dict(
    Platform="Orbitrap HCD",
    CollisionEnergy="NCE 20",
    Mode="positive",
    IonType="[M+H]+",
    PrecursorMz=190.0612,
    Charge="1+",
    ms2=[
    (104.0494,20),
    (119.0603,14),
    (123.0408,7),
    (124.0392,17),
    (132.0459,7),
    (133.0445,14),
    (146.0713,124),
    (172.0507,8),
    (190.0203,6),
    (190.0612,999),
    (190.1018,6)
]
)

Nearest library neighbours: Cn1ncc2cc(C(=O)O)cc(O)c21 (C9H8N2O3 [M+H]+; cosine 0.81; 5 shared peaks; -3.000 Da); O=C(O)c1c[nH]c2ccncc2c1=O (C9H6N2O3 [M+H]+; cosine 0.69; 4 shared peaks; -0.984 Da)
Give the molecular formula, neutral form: C9H7N3O2
SMILES: O=C(O)c1ccc(-c2ncn[nH]2)cc1
